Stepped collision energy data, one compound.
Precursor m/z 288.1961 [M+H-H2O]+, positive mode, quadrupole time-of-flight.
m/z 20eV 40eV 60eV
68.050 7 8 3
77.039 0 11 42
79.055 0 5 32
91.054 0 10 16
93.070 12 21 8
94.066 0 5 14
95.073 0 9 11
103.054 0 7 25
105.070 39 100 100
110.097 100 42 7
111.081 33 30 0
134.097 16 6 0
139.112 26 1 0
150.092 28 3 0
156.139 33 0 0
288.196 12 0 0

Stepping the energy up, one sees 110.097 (C7H12N+) lose its lead to 105.070 (C8H9+).
{"fragments": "156.139 C9H18NO+; 150.092 C9H12NO+; 139.112 C9H15O+; 134.097 C9H12N+; 111.081 C7H11O+; 110.097 C7H12N+; 105.070 C8H9+; 103.054 C8H7+", "formula": "C18H27NO3", "smiles": "CCOC1CC(O)(CNC(=O)C(C)c2ccccc2)C1(C)C"}
